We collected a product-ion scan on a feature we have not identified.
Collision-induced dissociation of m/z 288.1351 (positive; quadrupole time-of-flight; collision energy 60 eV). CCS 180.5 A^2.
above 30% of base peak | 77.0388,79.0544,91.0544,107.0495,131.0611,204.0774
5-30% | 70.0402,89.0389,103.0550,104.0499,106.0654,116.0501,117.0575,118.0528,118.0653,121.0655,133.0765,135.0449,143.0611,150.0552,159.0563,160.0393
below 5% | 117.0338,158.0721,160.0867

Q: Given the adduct [M+H]+, what is the neutral mass? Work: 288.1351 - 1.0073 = 287.1278 Da.
We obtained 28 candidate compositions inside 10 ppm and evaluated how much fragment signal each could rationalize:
C8H17N9OS +0.5 ppm, 94%
C15H17N3O3 +2.9 ppm, 100%
C10H18ClN7O +5.9 ppm, 87%
C9H18N7O2P +6.5 ppm, 97%
C8H14FN9O2 +8.3 ppm, 100%
Candidate C15H17N3O3 preferred (+2.9 ppm, RDBE 9); candidates such as C8H14FN9O2 achieve the same coverage only with more heteroatom kinds.
Fragment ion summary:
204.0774 C10H10N3O2+, loss of C5H8O
135.0449 C8H7O2+, loss of C7H11N3O
107.0495 C7H7O+, loss of C8H11N3O2
91.0544 C7H7+, loss of C8H11N3O3
77.0388 C6H5+, loss of C9H13N3O3; phenyl
Substructure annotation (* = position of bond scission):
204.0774 *OC(=O)c1ccc(-n2cncn2)c(C)c1
135.0449 *OC(=O)c1ccc(*)c(C)c1
91.0544 *c1ccc(*)c(C)c1
Verdict: Cc1cc(C(=O)OCC2CCCO2)ccc1-n1cncn1 (formula C15H17N3O3).
